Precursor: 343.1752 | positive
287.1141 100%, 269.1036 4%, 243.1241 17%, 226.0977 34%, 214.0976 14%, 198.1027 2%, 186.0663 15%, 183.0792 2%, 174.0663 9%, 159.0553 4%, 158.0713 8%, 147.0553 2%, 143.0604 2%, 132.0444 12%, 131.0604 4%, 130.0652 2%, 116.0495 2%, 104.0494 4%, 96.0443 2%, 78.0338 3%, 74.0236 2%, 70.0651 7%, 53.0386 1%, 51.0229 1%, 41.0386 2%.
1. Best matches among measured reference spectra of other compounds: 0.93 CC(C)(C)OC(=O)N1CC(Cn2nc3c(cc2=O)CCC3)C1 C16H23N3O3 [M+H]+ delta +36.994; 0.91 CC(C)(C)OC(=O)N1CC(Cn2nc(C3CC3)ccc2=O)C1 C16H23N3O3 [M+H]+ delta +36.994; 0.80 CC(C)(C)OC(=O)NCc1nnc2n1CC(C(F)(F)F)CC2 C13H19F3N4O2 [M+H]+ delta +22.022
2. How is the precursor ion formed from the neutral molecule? [M+H]+
3. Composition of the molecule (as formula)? C18H22N4O3
4. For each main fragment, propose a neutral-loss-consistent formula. 287.1141 C14H15N4O3+; 243.1241 C13H15N4O+; 226.0977 C13H12N3O+
5. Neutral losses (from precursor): C4H8 (butene) to 287.1141, C5H8O2 (a Boc group, as isobutene + CO2) to 243.1241
6. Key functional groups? carbamate, pyridine
7. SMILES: CC(C)(C)OC(=O)N1CC(Cn2nc(-c3cccnc3)ccc2=O)C1
8. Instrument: Orbitrap ID-X, MSn scans merged into one pseudo-MS2
9. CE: stepped or merged NCE 15/20/40/60
